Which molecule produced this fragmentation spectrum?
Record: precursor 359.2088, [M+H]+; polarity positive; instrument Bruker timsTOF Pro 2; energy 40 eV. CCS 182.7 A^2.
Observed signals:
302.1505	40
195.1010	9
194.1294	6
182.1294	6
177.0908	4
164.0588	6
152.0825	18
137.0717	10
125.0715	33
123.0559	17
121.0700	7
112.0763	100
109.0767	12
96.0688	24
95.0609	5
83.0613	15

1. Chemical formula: C19H26N4O3
2. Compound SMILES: Cc1ccc(OCC(=O)NCC2OCCN(C)C2c2cncn2C)cc1
